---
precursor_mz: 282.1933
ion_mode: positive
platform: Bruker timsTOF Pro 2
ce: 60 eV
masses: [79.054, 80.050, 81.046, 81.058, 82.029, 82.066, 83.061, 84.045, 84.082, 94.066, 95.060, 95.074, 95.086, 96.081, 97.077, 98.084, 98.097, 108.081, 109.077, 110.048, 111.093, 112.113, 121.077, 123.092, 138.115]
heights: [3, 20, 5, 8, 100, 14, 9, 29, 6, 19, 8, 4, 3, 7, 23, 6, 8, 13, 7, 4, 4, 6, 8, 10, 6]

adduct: [M+H]+
formula: C13H23N5O2
groups: amide; alcohol; tertiary amine; piperazine
smiles: CC1CN(CC(C)(C)O)CCN1C(=O)c1cn(C)nn1
